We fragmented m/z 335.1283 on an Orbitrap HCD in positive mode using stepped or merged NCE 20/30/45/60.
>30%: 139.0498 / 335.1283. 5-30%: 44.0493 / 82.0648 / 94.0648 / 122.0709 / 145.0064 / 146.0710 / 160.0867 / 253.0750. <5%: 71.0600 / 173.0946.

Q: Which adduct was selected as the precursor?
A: [M+H]+
Q: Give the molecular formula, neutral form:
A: C14H18N6O2S
Q: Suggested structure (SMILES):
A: Cn1cc(S(=O)(=O)N2CC3CN(c4cnccn4)CC3C2)cn1
